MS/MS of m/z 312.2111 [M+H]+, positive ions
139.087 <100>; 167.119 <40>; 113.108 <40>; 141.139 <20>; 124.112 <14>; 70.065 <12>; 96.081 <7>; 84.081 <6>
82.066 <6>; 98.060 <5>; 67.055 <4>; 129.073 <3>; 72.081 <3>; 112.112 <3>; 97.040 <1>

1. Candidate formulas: C16H29N3OS (+2.2 ppm), C14H31FNO3P (+4.1 ppm), C13H27F2N3O3 (+5.7 ppm), C18H27F2NO (-7.2 ppm); 13 CHNOPSFCl formulas within 10 ppm
2. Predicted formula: C16H29N3OS
3. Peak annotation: 167.119 C9H15N2O+; 141.139 C8H17N2+; 139.087 C7H11N2O+; 124.112 C8H14N+; 113.108 C6H13N2+
4. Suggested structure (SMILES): CCSC1CCC(NC(=O)N2CCC(N3CCCC3)C2)C1
5. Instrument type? Bruker timsTOF Pro 2
6. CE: 40 eV
7. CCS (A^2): 177.5
